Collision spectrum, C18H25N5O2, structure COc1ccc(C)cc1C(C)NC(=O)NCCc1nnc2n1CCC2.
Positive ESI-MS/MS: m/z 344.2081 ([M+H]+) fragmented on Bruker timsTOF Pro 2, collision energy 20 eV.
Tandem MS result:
[149.0968, 25] <C10H13O+>,
[153.1142, 23] <C7H13N4+>,
[179.0936, 100] <C8H11N4O+>,
[196.1200, 19] <C8H14N5O+>,
[344.2081, 9] <C18H26N5O2+>
CCS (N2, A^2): 186.5
